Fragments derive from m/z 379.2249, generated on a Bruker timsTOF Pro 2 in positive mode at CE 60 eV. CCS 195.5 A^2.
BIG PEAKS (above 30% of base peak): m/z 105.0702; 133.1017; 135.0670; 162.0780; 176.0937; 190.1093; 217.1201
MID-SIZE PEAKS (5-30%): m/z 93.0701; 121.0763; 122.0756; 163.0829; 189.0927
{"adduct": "[M+H]+", "formula": "C21H26N6O", "smiles": "Cc1ccc(C(C)(C)C(=O)N2CCN(c3ccc4nnc(C)n4n3)CC2)cc1", "name": "2-methyl-1-(4-{3-methyl-[1,2,4]triazolo[4,3-b]pyridazin-6-yl}piperazin-1-yl)-2-(4-methylphenyl)propan-1-one"}
